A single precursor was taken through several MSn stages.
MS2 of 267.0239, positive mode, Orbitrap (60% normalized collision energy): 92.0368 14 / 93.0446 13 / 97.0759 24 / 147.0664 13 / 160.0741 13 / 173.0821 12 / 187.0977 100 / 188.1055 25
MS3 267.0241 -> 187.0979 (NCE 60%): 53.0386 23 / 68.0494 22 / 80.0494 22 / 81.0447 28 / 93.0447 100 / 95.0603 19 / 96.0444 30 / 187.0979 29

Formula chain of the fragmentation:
C10H12BrN4+ -(BrH)-> C10H11N4+
Question: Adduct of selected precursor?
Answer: [M+H]+
Question: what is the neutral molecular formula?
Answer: C10H11BrN4
Question: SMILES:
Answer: Brc1c[nH]c(-c2nnc3n2CCCC3)c1
